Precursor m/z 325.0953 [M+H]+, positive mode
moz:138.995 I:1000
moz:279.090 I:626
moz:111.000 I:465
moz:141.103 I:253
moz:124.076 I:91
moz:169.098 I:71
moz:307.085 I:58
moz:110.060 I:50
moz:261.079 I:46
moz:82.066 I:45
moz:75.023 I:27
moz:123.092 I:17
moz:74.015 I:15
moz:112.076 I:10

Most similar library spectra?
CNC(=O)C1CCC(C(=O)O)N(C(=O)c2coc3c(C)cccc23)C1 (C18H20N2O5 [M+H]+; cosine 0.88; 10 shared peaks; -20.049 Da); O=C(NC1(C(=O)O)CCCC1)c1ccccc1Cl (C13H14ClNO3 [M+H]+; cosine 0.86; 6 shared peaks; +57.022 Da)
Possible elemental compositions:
C14H17FN4S2 (+0.5 ppm), C15H17ClN2O4 (+1.0 ppm), C9H20F3N2O3PS (-1.3 ppm), C16H13ClN6 (-3.1 ppm), C12H21ClN2O4S (-9.4 ppm); 73 CHNOPSFCl formulas within 10 ppm
Determine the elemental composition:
C15H17ClN2O4
What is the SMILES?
CNC(=O)C1CCC(C(=O)O)N(C(=O)c2ccc(Cl)cc2)C1
Instrument:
Bruker timsTOF Pro 2
Which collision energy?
20/40/60 eV combined
Collision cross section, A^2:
169.7
